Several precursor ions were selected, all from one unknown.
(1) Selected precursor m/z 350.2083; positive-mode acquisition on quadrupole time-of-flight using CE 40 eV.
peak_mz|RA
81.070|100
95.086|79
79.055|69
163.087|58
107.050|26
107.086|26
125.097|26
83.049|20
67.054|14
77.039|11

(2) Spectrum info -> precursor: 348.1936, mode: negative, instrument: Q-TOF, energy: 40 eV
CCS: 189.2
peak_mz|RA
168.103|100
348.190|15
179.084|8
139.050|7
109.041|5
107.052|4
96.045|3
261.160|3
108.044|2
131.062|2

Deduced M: 349.2010 from 350.2083 as [M+H]+, 349.2009 from 348.1936 as [M-H]-.
- Provide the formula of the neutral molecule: C18H27N3O4
- Give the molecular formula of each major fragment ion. from the [M+H]+ precursor, 163.087 C9H11N2O+; 107.050 C7H7O+; 95.086 C7H11+; 81.070 C6H9+; 79.055 C6H7+
- Can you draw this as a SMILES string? C(=O)(NCC1CC(c2nc(C)no2)CC1O)C1(C2CC2)CCOCC1
